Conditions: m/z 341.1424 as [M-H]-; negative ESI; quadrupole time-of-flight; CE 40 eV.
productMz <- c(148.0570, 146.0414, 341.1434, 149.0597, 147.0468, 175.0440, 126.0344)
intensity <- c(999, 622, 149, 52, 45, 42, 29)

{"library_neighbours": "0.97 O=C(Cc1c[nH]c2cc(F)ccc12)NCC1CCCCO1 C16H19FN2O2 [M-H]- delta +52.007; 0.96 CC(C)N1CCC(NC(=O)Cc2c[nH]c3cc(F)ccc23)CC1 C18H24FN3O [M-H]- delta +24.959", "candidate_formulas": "C10H21ClF2N8O (+0.5 ppm), C18H19FN4O2 (+1.4 ppm), C13H20ClFN8 (+3.9 ppm), C15H29ClFO3P (-8.8 ppm); 56 CHNOPSFCl formulas within 10 ppm", "formula": "C18H19FN4O2", "fragments": "148.0570 C9H7FN-; 146.0414 C9H5FN-", "smiles": "O=C(Cc1c[nH]c2cc(F)ccc12)Nc1cnn(CC2CCCO2)c1"}
